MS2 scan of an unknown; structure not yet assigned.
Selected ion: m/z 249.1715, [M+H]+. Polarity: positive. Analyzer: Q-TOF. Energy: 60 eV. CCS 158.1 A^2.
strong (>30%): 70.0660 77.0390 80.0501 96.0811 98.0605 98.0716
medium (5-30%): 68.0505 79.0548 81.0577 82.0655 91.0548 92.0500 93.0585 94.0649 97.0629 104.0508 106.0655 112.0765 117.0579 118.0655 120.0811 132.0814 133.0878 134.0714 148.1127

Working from [M+H]+: M = 249.1715 - 1.0073 = 248.1642 Da.
With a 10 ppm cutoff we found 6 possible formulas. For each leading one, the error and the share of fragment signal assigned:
C13H20N4O +2.1 ppm, 100%
C10H21FN4O2 -2.5 ppm, 63%
C11H25N2O2P -4.6 ppm, 58%
Chosen: C13H20N4O. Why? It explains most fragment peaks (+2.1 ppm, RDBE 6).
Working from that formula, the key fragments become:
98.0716 C4H8N3+, loss of C9H13NO
98.0605 C5H8NO+, loss of C8H13N3
96.0811 C6H10N+, loss of C7H11N3O
77.0390 C6H5+, loss of C7H16N4O
70.0660 C4H8N+, loss of C9H13N3O
Observed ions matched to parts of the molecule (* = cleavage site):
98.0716 *Cc1nncn1C
98.0605 *N1CCCC(*)(O)C1
So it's C1CCN(CC#CC)CC1(O)Cc1nncn1C, which fits C13H20N4O.
Why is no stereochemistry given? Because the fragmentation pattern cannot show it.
